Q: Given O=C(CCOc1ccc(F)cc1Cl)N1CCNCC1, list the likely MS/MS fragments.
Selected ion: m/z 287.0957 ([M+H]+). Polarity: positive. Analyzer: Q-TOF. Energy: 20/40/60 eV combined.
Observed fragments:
-----
287.097  100 C13H17ClFN2O2+
87.092  69 C4H11N2+
159.002  42 C7H5ClFO+
141.103  34 C7H13N2O+
128.991  30 C6H3ClF+
95.030  15 C6H4F+
244.054  15 C11H12ClFNO2+
201.012  12 C9H7ClFO2+
131.006  10 C6H5ClF+
113.072  7 C5H9N2O+
108.984  6 C6H2Cl+
156.997  6
-----
Collision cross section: 161.9
